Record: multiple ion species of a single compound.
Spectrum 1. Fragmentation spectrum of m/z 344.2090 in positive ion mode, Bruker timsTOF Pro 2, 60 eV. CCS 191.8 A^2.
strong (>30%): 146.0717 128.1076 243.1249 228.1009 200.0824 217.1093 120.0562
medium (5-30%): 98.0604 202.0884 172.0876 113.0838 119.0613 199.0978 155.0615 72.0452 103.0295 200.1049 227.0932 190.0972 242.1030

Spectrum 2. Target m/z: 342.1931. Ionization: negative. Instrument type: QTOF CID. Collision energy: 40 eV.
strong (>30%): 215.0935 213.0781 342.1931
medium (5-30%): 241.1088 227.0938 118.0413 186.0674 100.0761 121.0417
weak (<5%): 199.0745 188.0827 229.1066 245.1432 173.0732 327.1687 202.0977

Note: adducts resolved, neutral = 343.2017 from 344.2090 as [M+H]+; 343.2004 from 342.1931 as [M-H]-.
{"formula": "C18H25N5O2", "fragments": "from the [M-H]- precursor, 241.1088 C13H13N4O-, 227.0938 C12H11N4O-, 215.0935 C11H11N4O-, 213.0781 C11H9N4O-, 186.0674 C10H8N3O-", "smiles": "CCc1cc(=O)[nH]c(-c2ccc(NCCNC(=O)C(C)(C)C)nc2)n1"}
